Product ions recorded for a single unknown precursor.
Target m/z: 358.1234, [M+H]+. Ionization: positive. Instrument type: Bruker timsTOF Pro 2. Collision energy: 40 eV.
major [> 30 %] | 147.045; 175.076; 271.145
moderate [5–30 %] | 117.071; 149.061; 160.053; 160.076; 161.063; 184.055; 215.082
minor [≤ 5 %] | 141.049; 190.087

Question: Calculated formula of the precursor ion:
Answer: C18H20N3O3S+
Question: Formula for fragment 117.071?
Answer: C9H9+
Question: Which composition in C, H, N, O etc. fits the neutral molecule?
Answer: C18H19N3O3S
Question: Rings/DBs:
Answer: 11
Question: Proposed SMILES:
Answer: CCc1ccc2oc(C(=O)Nc3nnc(CC(C)C)s3)cc(=O)c2c1
